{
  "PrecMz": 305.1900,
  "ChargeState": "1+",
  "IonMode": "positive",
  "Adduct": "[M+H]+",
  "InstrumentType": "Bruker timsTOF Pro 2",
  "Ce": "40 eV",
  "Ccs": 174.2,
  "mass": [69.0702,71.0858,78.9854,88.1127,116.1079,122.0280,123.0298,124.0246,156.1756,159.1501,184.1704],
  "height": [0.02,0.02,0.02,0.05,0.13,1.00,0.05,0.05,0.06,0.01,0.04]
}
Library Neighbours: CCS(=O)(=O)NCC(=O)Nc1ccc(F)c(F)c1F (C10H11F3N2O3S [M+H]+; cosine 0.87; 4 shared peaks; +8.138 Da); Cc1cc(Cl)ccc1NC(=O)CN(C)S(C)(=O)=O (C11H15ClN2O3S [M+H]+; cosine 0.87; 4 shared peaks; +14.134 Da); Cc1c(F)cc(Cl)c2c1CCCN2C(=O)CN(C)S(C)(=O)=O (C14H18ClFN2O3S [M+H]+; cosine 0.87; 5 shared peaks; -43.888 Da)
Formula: C14H28N2O3S
Smiles: CC(C)CCN(C(=O)CN(C)S(C)(=O)=O)C1CCCC1
